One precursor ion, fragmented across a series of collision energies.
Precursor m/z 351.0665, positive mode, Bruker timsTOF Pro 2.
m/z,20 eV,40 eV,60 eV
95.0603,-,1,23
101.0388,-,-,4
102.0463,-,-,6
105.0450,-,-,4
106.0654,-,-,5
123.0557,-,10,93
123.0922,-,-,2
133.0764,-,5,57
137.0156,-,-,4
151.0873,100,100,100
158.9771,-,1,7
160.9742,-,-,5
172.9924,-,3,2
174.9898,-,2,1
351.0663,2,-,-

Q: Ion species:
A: [M+H]+
Q: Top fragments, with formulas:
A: 151.0873 C8H11N2O+; 133.0764 C8H9N2+; 123.0557 C6H7N2O+; 95.0603 C5H7N2+
Q: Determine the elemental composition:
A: C17H16Cl2N2O2
Q: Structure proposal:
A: O=C(CCc1ccc(Cl)cc1Cl)N1CCCc2cc[nH]c(=O)c21
